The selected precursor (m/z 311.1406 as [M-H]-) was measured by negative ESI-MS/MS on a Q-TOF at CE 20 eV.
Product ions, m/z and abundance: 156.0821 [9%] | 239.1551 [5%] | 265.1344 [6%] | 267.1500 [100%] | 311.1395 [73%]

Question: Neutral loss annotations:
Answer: CO2 (carbon dioxide) to 267.1500, CH2O2 (formic acid (or H2O + CO)) to 265.1344
Question: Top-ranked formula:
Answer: C18H20N2O3
Question: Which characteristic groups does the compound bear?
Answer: carboxylic acid, amide, benzene ring, pyridine, piperidine
Question: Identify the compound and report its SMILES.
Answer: Cc1ccc2nc(C)c(C(=O)N3CCCCC3C(=O)O)cc2c1
Question: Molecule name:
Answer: 1-(2,6-dimethylquinoline-3-carbonyl)piperidine-2-carboxylic acid
